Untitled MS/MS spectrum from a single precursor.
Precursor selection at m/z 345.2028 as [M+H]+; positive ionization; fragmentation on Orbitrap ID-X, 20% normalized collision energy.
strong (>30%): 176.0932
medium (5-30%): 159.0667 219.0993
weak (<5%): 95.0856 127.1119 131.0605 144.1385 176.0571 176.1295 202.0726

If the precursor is [M+H]+, then M = 345.2028 - 1.0073 = 344.1955 Da.
There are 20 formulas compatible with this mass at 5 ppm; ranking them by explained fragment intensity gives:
C17H24N6O2 -1.6 ppm, 100%
C17H32N2OS2 -0.2 ppm, 13%
C12H25ClN10 +0.9 ppm, 11%
C19H27F3O2 -2.3 ppm, 10%
C9H26ClFN10O -2.4 ppm, 10%
C17H32N2OS2 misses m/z 176.0932; C17H24N6O2 gets it as C8H10N5+.
C17H24N6O2 explains the most fragment signal, so it is taken as the formula (-1.6 ppm, 9 rings plus double bonds).
Interpretation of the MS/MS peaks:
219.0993 C9H11N6O+, loss of C8H14O
176.0932 C8H10N5+, loss of C9H15NO2
159.0667 C8H7N4+, loss of C9H18N2O2
95.0856 C7H11+, loss of C10H14N6O2
Annotation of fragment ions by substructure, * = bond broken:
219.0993 *NC(=O)NCc1nc(-c2ccccn2)n[nH]1
176.0932 *NCc1nc(-c2ccccn2)n[nH]1
159.0667 *Cc1nc(-c2ccccn2)n[nH]1
95.0856 *CCC1(*)CCCC1
Final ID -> C1CCC(CCOC)(NC(=O)NCc2nc(-c3ccccn3)n[nH]2)C1 | C17H24N6O2
